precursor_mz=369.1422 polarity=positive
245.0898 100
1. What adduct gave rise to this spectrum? [M+H]+
2. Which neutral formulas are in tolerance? C18H19F3N2O3 (+0.4 ppm), C17H30Cl2O2S (+1.5 ppm), C13H20ClF3N6O (+2.7 ppm), C15H21ClN6O3 (-3.9 ppm), C17H24ClF3O3 (-4.6 ppm); 51 CHNOPSFCl formulas within 5 ppm
3. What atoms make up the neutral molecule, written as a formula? C18H19F3N2O3
4. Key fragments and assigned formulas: 245.0898 C11H12F3N2O+
5. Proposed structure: COc1ccc(OCCCn2nc(C3CC3)cc(C(F)(F)F)c2=O)cc1
6. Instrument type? Orbitrap ID-X
7. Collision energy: 20% (normalized)
